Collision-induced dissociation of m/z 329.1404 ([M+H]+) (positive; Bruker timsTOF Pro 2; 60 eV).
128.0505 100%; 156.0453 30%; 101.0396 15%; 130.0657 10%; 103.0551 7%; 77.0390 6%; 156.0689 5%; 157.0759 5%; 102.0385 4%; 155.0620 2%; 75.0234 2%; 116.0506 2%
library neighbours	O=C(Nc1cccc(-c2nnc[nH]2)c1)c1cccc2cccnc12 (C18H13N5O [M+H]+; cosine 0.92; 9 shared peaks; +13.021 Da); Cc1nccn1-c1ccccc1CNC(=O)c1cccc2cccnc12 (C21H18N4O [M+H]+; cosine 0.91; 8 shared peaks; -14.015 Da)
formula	C20H16N4O
precursor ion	C20H17N4O+
fragments	156.0689 C10H8N2+, 156.0453 C10H6NO+, 130.0657 C9H8N+, 128.0505 C9H6N+, 77.0390 C6H5+
groups	amide, benzene ring, pyridine, imidazole
smiles	O=C(NCc1ccccc1-n1ccnc1)c1cccc2cccnc12
